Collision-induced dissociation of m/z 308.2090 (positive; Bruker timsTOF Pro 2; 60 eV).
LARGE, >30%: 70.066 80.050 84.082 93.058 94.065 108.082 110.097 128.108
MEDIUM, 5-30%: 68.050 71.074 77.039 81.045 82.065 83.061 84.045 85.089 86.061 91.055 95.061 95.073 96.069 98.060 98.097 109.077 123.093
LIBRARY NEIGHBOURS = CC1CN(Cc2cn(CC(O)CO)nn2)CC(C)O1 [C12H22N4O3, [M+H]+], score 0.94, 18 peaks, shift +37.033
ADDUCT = [M+H]+
CANDIDATE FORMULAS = C13H30N3O3P (-2.5 ppm), C15H25N5O2 (+2.9 ppm), C10H26ClN9 (+5.7 ppm), C14H29NO6 (+7.3 ppm), C12H29N5O2S (-8.0 ppm); 9 CHNOPSFCl formulas within 10 ppm
FORMULA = C15H25N5O2
FRAGMENTS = 128.108 C7H14NO+, 110.097 C7H12N+, 80.050 C5H6N+
GROUPS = amide, tertiary amine, morpholine
SMILES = CC1CN(Cc2cn(CC(=O)NCC3CC3)nn2)CC(C)O1
